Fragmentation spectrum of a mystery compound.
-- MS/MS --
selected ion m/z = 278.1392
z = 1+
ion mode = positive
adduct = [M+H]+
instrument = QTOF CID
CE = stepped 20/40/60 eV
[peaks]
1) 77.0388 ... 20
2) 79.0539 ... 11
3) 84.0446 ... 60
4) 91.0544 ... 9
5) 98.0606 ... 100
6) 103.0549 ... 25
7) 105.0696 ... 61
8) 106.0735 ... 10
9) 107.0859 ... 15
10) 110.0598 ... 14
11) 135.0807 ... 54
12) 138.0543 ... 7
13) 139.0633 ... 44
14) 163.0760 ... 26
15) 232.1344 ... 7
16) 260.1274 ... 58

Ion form [M+H]+; neutral M computed as 278.1392 - 1.0073 = 277.1319.
Considering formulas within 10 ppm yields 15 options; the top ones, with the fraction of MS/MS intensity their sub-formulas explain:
C8H19N7O2S -0.6 ppm, 95%
C15H19NO4 +1.9 ppm, 98%
C9H20N5O3P +5.6 ppm, 95%
C13H16FN5O -7.1 ppm, 89%
C8H16FN7O3 +7.4 ppm, 95%
Rather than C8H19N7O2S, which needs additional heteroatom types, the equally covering C15H19NO4 is selected (+1.9 ppm, RDBE 7).
Here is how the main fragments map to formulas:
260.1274 C15H18NO3+, loss of water (H2O)
163.0760 C10H11O2+, loss of C5H9NO2
139.0633 C7H9NO2+, loss of C8H11O2
135.0807 C9H11O+, loss of C6H9NO3
105.0696 C8H9+, loss of C7H11NO4
98.0606 C5H8NO+, loss of C10H12O3
84.0446 C4H6NO+, loss of C11H14O3
Annotation: c1cc(C)cc(OCC(=O)NC2CC(C(=O)O)C2)c1C, C15H19NO4
